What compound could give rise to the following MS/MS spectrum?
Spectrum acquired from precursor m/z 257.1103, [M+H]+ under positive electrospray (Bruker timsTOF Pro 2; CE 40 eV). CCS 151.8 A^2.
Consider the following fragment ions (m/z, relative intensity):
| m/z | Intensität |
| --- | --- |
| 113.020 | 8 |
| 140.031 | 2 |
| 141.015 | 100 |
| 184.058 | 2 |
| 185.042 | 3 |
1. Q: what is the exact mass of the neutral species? 256.1023
2. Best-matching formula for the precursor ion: C12H15F2N2O2+
3. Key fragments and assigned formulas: 185.042 C9H7F2O2+; 141.015 C7H3F2O+; 113.020 C6H3F2+
4. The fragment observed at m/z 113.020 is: C6H3F2+
5. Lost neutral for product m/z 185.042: C3H8N2
6. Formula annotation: C12H14F2N2O2
7. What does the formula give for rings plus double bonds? 6
8. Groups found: amide, primary amine, benzene ring, morpholine, aryl fluoride
9. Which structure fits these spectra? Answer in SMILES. c1(F)cccc(F)c1C(=O)N1CCOC(CN)C1
10. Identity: 1-[4-(2,6-difluorobenzoyl)morpholin-2-yl]methanamine
